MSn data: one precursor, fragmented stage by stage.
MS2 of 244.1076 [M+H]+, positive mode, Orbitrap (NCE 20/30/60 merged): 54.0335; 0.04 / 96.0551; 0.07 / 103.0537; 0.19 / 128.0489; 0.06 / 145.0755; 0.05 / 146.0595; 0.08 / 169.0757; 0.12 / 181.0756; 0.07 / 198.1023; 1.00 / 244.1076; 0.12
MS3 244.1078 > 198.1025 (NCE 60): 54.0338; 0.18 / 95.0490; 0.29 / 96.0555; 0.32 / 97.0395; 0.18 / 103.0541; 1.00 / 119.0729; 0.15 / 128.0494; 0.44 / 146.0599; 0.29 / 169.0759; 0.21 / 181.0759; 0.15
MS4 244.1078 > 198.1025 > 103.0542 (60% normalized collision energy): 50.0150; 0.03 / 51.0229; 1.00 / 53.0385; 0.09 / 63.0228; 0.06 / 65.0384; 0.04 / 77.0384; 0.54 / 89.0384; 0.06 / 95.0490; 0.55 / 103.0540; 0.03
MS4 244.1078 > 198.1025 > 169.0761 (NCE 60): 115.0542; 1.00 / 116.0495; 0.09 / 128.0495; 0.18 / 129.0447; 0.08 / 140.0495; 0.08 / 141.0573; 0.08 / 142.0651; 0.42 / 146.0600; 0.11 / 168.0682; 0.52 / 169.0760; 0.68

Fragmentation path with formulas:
C13H14N3O2+ -(CH2O2)-> C12H12N3+ -(C4H5N3)-> C8H7+
C13H14N3O2+ -(CH2O2)-> C12H12N3+ -(CH3N)-> C11H9N2+
FORMULA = C13H13N3O2
CLASS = Carboxylic acids and derivatives / Amino acids, peptides, and analogues
SMILES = c1cccc(CC(Nc2ncccn2)C(=O)O)c1
